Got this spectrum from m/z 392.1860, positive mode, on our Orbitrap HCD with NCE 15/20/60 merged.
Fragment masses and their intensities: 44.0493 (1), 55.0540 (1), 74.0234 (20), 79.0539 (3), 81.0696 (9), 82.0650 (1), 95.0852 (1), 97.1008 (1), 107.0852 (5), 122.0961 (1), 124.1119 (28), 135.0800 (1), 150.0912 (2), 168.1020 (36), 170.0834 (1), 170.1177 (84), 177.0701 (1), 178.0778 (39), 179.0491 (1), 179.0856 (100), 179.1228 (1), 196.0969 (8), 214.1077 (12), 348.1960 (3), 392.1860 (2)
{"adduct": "[M+H]+", "precursor_ion": "C24H26NO4+", "formula": "C24H25NO4", "smiles": "O=C(O)C1CC2CCCCC2N1C(=O)OCC1c2ccccc2-c2ccccc21"}
